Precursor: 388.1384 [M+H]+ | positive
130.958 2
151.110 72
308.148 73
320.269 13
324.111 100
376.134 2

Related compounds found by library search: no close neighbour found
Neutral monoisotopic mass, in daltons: 387.1304
Which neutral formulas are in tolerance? C21H22FNO3S (+1.8 ppm), C11H23FN5O7P (-2.0 ppm), C11H20F3N7O3S (+2.8 ppm), C22H15F2N5 (+4.1 ppm), C15H31Cl2N3S2 (-6.5 ppm); 112 CHNOPSFCl formulas within 10 ppm
Formula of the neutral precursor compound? C21H22FNO3S
Structure, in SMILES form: N(Cc1ccc(-c2cccc(F)c2C)o1)c1cccc(CS(C)(=O)=O)c1C
MS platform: Bruker timsTOF Pro 2
Collision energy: 20 eV
Collision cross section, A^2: 202.5
